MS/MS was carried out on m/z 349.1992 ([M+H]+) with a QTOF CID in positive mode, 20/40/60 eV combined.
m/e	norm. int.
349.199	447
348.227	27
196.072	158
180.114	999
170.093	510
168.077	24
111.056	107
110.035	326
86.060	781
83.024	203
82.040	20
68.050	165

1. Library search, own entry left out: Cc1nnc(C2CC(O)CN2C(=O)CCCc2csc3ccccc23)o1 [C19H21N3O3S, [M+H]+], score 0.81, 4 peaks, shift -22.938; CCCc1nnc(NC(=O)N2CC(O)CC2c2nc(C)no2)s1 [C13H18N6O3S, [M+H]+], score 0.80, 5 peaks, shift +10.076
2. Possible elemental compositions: C13H25FN6O4 (-0.6 ppm), C16H24N6O3 (+2.7 ppm), C10H26F2N6O5 (-3.9 ppm); 37 CHNOPSFCl formulas within 10 ppm
3. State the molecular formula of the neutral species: C16H24N6O3
4. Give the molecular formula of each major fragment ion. 196.072 C8H10N3O3+; 180.114 C9H14N3O+; 170.093 C7H12N3O2+; 111.056 C5H7N2O+; 110.035 C4H4N3O+; 86.060 C4H8NO+; 83.024 C3H3N2O+; 68.050 C4H6N+
5. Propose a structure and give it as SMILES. Cc1noc(C2CC(O)CN2C(=O)Nc2ccn(CCC(C)C)n2)n1
